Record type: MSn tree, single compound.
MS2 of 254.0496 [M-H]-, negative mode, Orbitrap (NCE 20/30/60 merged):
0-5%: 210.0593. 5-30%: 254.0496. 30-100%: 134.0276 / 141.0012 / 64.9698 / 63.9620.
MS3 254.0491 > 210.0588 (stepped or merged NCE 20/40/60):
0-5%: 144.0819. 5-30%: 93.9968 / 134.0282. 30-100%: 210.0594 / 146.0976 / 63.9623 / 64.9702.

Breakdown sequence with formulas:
C11H12NO4S- -(CO2)-> C10H12NO2S-
- Formula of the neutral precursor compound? C11H13NO4S
- Which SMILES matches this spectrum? C=CCN(C)S(=O)(=O)c1cccc(C(=O)O)c1
